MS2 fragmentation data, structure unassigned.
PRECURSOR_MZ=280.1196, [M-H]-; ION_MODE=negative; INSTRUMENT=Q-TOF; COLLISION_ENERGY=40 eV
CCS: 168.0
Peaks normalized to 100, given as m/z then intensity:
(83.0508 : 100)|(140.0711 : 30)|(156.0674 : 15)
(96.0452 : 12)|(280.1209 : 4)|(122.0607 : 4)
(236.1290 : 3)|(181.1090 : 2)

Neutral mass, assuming [M-H]-: 280.1196 + 1.0073 = 281.1269 Da.
Considering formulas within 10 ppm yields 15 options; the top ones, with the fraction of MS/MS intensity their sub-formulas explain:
C14H19NO5 +2.0 ppm, 100%
C11H20FNO6 -2.1 ppm, 98%
C12H21F2NO2S +2.7 ppm, 100%
C8H20N5O4P +5.6 ppm, 100%
Result: C14H19NO5 (+2.0 ppm, RDBE 6). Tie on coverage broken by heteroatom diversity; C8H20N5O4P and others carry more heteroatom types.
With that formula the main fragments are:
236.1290 C13H18NO3-, loss of carbon dioxide (CO2)
156.0674 C7H10NO3-, loss of C7H8O2
140.0711 C7H10NO2-, loss of C7H8O3
122.0607 C7H8NO-, loss of C7H10O4
96.0452 C5H6NO-, loss of C9H12O4
83.0508 C5H7O-, loss of C9H11NO4
Fragment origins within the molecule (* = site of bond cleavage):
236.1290 *C12CN(C(=O)C3CC4CCC3O4)CC1CCO2
156.0674 *N1CC2CCOC2(C(=O)O)C1
83.0508 *CC1CCC(*)O1
Pretty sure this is O=C(C1CC2CCC1O2)N1CC2CCOC2(C(=O)O)C1 - formula checks out as C14H19NO5.
